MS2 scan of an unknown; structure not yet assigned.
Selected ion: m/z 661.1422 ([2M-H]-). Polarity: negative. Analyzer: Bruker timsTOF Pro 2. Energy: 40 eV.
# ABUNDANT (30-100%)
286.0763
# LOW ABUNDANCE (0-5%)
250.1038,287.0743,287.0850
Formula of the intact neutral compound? C15H19Cl2NO3. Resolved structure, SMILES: CCC1(O)CCN(C(C(=O)O)c2cc(Cl)cc(Cl)c2)CC1.
